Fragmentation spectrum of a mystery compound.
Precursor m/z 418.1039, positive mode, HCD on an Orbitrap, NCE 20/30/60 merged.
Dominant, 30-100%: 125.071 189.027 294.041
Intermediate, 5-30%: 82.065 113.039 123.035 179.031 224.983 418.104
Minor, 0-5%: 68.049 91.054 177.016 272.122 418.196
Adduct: [M+H]+
Neutral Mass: 417.0970
Precursor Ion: C17H19F3N3O4S+
Fragments: 294.041 C11H11F3NO3S+, 224.983 C7H4F3O3S+, 125.071 C6H9N2O+
Formula: C17H18F3N3O4S
Groups: sulfonamide; benzene ring; pyrrolidine; pyrimidine; trifluoromethyl
Smiles: O=S(=O)(c1ccc(OC(F)(F)F)cc1)N1CCC(Oc2nc(C)cc(C)n2)C1
